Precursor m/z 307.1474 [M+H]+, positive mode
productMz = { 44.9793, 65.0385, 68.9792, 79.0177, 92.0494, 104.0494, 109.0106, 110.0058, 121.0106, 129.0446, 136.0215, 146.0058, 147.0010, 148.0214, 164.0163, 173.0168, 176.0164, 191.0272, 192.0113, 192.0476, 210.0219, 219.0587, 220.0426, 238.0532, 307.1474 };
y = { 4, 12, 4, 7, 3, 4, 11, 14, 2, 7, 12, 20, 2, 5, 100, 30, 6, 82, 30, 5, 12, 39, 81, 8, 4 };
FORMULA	C16H22N2O2S
PRECURSOR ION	C16H23N2O2S+
FRAGMENTS	220.0426 C11H10NO2S+; 219.0587 C11H11N2OS+; 192.0113 C9H6NO2S+; 191.0272 C9H7N2OS+; 164.0163 C8H6NOS+
SMILES	CCn1ccc2sc(C)c(C(=O)NCCC(C)C)c2c1=O
INSTRUMENT	Orbitrap ID-X, MSn scans merged into one pseudo-MS2
COLLISION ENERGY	stepped or merged NCE 20/30/40/60
